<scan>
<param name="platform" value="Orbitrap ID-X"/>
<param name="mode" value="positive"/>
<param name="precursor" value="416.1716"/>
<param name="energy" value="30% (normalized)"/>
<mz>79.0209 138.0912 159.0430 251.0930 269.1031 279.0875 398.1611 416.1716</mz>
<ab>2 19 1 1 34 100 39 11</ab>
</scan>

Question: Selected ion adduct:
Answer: [M+H]+
Question: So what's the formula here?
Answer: C23H21N5O3
Question: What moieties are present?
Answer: amide, benzene ring, pyridine
Question: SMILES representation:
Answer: CCOc1ccc(NC(=O)Cc2nnc3ccc(C(=O)Nc4ccccc4)cn23)cc1
Question: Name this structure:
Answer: 3-{[(4-ETHOXYPHENYL)CARBAMOYL]METHYL}-N-PHENYL-[1,2,4]TRIAZOLO[4,3-A]PYRIDINE-6-CARBOXAMIDE
